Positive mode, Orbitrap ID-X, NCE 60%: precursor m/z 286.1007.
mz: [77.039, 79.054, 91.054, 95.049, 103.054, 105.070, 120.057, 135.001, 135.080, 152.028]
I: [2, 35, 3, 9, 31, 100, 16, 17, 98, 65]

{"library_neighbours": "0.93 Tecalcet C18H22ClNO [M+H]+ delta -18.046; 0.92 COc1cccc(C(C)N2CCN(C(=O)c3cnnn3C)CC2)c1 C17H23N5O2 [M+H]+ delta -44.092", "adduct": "[M+H]+", "neutral_mass": "285.0936", "candidate_formulas": "C15H15N3OS (-0.6 ppm), C7H17ClFN7S (-1.6 ppm), C7H19N5O3S2 (+1.7 ppm), C10H18F2NO4P (-2.6 ppm); 14 CHNOPSFCl formulas within 5 ppm", "formula": "C15H15N3OS", "fragments": "152.028 C6H6N3S+; 135.080 C9H11O+; 135.001 C6H3N2S+; 120.057 C8H8O+; 105.070 C8H9+; 103.054 C8H7+; 95.049 C6H7O+; 79.054 C6H7+", "rdbe": "10", "groups": "methoxy, benzene ring, thiophene, pyrimidine", "smiles": "COc1ccc(C(C)Nc2ncnc3sccc23)cc1"}
